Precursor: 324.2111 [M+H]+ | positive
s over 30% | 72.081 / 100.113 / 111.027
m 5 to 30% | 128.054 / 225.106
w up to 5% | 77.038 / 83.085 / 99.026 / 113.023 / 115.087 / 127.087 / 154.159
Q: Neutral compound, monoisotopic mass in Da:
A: 323.2031
Q: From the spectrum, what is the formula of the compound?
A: C17H29N3OS
Q: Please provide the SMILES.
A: CC1CCCN(C(C)(C)CNC(=O)NCCc2cccs2)C1
Q: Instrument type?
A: Bruker timsTOF Pro 2
Q: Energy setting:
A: 40 eV
Q: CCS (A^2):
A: 177.1
